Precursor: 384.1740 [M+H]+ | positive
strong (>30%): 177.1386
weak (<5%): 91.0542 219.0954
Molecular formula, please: C21H25N3O2S
Peak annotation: 177.1386 C11H17N2+
Which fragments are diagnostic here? 91.0542 = benzyl/tropylium
Q: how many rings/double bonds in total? 11
Groups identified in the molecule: ester, tertiary amine, aniline nitrogen, benzene ring, piperazine
Inferred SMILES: CCOC(=O)c1ccc(NC(=S)N2CCN(Cc3ccccc3)CC2)cc1
Instrument: Orbitrap ID-X
Energy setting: NCE 20
